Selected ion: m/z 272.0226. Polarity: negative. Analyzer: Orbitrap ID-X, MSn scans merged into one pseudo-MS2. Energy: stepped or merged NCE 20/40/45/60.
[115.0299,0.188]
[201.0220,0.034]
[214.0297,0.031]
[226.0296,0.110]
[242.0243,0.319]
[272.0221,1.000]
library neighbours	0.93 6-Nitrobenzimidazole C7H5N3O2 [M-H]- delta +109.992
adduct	[M-H]-
candidate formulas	C10H12Cl2F3N (0.0 ppm), C13H8ClN3O2 (-2.3 ppm), C8H5F2N5O4 (-4.0 ppm); 15 CHNOPSFCl formulas within 5 ppm
formula	C13H8ClN3O2
precursor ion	C13H7ClN3O2-
smiles	O=[N+]([O-])c1ccc2nc(-c3ccc(Cl)cc3)[nH]c2c1
